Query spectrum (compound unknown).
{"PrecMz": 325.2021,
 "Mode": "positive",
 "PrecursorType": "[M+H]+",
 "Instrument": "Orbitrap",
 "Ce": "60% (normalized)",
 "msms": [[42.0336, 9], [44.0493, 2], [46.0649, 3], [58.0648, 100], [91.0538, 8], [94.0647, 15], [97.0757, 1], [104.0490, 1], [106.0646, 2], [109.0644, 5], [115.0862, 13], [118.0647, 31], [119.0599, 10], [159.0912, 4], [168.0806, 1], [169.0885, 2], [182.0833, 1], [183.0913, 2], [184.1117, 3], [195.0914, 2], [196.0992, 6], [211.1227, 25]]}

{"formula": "C19H24N4O", "rdbe": "10", "smiles": "CCNC(=O)CN1CC=C(c2cnn(-c3ccc(C)cc3)c2)CC1"}
